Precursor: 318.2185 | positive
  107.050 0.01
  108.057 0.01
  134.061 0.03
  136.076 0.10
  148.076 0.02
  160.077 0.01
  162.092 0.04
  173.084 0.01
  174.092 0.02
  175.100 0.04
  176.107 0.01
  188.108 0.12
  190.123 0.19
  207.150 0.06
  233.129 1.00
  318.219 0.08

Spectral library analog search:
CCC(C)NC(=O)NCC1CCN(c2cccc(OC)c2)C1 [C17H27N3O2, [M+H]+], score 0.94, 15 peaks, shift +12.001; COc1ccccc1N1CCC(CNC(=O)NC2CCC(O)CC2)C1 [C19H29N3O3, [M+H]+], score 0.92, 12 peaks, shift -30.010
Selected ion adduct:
[M+H]+
From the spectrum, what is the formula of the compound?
C18H27N3O2
Precursor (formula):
C18H28N3O2+
Major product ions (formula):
233.129 C13H17N2O2+, 207.150 C12H19N2O+, 190.123 C12H16NO+, 188.108 C12H14NO+, 136.076 C8H10NO+
Tentative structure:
COc1cccc(N2CCC(CNC(=O)NC3CCCC3)C2)c1
Which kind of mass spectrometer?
Bruker timsTOF Pro 2
CE:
20/40/60 eV combined
Collision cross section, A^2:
180.0
